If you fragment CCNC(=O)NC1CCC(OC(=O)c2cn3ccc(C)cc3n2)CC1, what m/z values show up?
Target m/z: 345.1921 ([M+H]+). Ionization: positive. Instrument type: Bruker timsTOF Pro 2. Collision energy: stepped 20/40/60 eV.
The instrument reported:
77.0387|4; 79.0544|7; 81.0700|21; 89.0711|11; 98.0967|18; 104.0496|6; 131.0607|16; 159.0557|76; 169.1341|100; 177.0664|52; 345.1921|6
CCS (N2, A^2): 181.8
